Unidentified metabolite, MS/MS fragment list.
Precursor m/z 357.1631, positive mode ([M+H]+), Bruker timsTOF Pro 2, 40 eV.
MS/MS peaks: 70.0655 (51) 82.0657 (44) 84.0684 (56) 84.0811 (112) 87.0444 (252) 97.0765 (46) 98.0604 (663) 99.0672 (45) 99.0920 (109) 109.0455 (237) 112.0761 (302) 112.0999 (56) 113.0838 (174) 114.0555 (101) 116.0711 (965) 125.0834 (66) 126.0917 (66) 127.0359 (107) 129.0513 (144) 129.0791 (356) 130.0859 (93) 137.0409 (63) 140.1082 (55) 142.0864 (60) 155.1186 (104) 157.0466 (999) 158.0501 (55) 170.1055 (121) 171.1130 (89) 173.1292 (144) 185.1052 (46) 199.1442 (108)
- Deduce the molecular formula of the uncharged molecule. C17H22F2N2O4
- Canonical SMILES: CC(Oc1cccc(F)c1F)C(=O)N1CCN(CCCC(=O)O)CC1
